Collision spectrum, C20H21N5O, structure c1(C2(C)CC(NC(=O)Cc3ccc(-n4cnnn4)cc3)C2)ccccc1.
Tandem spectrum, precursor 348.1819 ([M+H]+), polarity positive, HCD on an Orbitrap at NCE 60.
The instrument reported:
BIG PEAKS	91.0538 105.0694 115.0538 117.0695 130.0773 131.0600
MID-SIZE PEAKS	103.0538 116.0616 128.0616 129.0694 143.0852 145.1007
